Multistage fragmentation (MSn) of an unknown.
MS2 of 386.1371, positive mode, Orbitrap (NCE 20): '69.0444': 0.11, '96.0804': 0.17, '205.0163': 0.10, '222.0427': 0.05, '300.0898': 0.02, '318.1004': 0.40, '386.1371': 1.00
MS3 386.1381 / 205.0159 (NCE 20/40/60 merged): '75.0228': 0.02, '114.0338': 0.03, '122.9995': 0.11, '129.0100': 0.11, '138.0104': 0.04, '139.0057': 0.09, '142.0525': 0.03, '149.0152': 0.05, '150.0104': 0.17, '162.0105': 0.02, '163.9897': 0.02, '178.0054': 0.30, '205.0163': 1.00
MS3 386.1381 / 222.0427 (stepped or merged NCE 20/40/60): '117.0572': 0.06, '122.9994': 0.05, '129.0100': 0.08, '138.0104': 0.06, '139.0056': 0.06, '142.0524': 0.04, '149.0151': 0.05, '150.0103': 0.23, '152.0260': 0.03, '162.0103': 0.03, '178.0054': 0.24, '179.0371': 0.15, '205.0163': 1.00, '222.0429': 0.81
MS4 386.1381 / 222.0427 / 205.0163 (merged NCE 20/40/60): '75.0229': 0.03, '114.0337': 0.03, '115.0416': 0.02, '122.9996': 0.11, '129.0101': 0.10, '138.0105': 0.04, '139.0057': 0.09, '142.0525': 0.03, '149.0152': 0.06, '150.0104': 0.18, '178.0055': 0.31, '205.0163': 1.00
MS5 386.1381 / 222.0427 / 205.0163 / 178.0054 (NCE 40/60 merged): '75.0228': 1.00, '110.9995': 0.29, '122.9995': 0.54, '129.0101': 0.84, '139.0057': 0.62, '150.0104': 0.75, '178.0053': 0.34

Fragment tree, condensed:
C19H21ClN5O2+, minus C9H15N3O gives C10H6ClN2O+
C19H21ClN5O2+, minus C9H12N2O gives C10H9ClN3O+, minus H3N gives C10H6ClN2O+, minus CHN gives C9H5ClNO+
- What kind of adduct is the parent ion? [M+H]+
- Give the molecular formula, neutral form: C19H20ClN5O2
- Which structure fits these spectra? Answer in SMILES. O=C(NC1CC(Cn2ccnc2)CC1O)c1cn[nH]c1-c1ccc(Cl)cc1
